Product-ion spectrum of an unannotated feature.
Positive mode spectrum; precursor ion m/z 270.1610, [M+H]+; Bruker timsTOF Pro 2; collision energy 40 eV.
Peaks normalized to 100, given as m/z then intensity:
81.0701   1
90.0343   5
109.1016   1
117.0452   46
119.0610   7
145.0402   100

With [M+H]+ as the ion type, we get M = 270.1610 - 1.0073 = 269.1537.
Mass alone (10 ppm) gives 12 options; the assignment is C16H19N3O, error +3.4 ppm, RDBE 9.
Reading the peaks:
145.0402 C8H5N2O+, loss of C8H15N
119.0610 C7H7N2+, loss of C9H13NO
117.0452 C7H5N2+, loss of C9H15NO
90.0343 C6H4N+, loss of C10H16N2O
This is 5-(2-cyclobutylpyrrolidine-1-carbonyl)-1H-1,3-benzodiazole (C16H19N3O): O=C(c1ccc2[nH]cnc2c1)N1CCCC1C1CCC1
